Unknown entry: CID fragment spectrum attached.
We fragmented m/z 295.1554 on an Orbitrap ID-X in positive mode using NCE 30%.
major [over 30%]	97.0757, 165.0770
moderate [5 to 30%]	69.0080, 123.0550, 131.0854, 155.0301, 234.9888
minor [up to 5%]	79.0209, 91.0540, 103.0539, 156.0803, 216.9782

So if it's [M+H]+, the molecule itself is 295.1554 - 1.0073 = 294.1481 Da.
Mass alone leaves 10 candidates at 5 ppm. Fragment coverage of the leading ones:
C17H18N4O +0.2 ppm, 91%
C9H20ClFN8 -0.8 ppm, 80%
C17H26S2 +1.8 ppm, 66%
C14H27FOS2 -2.1 ppm, 55%
C14H19FN4O2 -3.7 ppm, 91%
Parsimony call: C17H18N4O (+0.2 ppm, RDBE 11) beats C14H19FN4O2, which covers the fragments equally but needs more heteroatom kinds.
Interpreting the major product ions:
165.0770 C7H9N4O+, loss of C10H10
131.0854 C10H11+, loss of C7H8N4O
123.0550 C6H7N2O+, loss of C11H12N2
103.0539 C8H7+, loss of C9H12N4O
97.0757 C5H9N2+, loss of C12H10N2O
69.0080 C2HN2O+, loss of C15H18N2
Cleaved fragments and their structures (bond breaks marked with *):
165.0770 *c1noc(-c2c(C)cnn2C)n1
131.0854 *C1(c2ccccc2)CCC1
123.0550 *c1nc(C2(*)CCC2)no1
97.0757 *c1c(C)cnn1C
These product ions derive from Cc1cnn(C)c1-c1nc(C2(c3ccccc3)CCC2)no1, molecular formula C17H18N4O.
